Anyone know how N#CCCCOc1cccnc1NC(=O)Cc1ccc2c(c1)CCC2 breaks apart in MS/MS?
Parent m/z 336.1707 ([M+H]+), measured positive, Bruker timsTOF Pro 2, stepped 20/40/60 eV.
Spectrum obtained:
<91.0555, 67> C7H7+
<93.0459, 26> C5H5N2+
<94.0298, 24> C5H4NO+
<110.0485, 109> C5H6N2O+
<111.0563, 259> C5H7N2O+
<115.0553, 25> C9H7+
<116.0629, 39> C9H8+
<129.0711, 21> C10H9+
<131.0866, 317> C10H11+
<178.0986, 552> C9H12N3O+
<318.1616, 29> C20H20N3O+
<336.1718, 1000> C20H22N3O2+
CCS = 181.0
